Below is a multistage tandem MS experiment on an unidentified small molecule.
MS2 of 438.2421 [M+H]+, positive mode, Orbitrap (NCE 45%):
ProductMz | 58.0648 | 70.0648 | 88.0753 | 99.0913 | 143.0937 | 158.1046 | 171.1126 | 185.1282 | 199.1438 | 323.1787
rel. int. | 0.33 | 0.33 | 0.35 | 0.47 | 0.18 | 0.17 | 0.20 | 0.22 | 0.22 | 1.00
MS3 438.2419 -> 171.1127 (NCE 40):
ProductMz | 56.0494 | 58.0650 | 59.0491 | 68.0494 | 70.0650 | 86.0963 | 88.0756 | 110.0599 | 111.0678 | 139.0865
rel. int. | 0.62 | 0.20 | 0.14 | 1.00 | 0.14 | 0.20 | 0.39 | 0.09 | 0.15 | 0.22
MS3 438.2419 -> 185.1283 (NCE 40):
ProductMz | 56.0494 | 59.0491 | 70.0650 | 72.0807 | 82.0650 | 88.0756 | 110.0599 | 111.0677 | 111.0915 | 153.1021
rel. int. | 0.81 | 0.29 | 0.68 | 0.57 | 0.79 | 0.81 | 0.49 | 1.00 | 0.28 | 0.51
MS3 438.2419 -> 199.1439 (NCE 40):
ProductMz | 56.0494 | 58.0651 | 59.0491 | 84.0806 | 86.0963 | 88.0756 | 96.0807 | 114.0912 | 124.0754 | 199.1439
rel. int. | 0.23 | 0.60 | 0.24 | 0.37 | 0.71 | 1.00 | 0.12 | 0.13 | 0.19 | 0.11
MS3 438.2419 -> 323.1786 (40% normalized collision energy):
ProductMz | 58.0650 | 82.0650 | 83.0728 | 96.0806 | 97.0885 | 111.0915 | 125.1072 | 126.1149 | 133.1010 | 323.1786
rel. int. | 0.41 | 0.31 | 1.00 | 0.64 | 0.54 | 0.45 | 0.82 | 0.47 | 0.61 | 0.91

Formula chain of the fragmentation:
C22H36N3O4S+ -(C14H21NO2S)-> C8H15N2O2+
C22H36N3O4S+ -(C13H19NO2S)-> C9H17N2O2+
C22H36N3O4S+ -(C12H17NO2S)-> C10H19N2O2+
C22H36N3O4S+ -(C5H9NO2)-> C17H27N2O2S+
What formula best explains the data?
C22H35N3O4S
Suggested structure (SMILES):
COCCN1CCC(N2CCCN(S(=O)(=O)c3c(C)c(C)cc(C)c3C)CC2)C1=O
Compound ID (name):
1-(2-METHOXYETHYL)-3-[4-(2,3,5,6-TETRAMETHYLBENZENESULFONYL)-1,4-DIAZEPAN-1-YL]PYRROLIDIN-2-ONE
